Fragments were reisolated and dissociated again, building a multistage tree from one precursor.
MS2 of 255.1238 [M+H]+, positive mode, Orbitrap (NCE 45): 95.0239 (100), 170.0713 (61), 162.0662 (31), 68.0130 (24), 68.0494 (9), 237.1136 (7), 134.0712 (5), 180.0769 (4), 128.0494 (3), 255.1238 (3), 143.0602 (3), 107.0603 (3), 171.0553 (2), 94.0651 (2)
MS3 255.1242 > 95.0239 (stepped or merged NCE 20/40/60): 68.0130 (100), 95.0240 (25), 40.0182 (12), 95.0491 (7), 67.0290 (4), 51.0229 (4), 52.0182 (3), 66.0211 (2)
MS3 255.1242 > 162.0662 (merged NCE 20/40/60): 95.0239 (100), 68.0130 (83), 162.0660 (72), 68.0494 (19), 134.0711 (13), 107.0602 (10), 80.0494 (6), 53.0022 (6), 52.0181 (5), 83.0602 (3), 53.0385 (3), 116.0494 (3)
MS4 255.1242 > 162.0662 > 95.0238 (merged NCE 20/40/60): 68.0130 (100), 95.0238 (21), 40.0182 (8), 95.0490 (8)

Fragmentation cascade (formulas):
C14H15N4O+ -(C6H7N)-> C8H8N3O+
Formula: C14H14N4O
Smiles: Nc1nc(C2CC2)ncc1C(=O)Nc1ccccc1
